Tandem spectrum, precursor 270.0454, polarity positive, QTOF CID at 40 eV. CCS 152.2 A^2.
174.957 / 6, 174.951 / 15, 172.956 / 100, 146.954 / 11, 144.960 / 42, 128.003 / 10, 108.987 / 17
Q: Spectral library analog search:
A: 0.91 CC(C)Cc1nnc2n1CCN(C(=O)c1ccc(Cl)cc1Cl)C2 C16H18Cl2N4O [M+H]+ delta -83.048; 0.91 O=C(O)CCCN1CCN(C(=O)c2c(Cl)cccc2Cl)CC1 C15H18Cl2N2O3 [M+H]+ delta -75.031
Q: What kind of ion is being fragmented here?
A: [M+H-NH3]+
Q: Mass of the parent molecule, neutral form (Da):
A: 286.0640
Q: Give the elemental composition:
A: C13H16Cl2N2O
Q: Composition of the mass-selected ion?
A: C13H14Cl2NO+
Q: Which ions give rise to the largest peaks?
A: 172.956 C7H3Cl2O+, 144.960 C6H3Cl2+
Q: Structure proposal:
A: NCC1CCN(C(=O)c2cccc(Cl)c2Cl)CC1
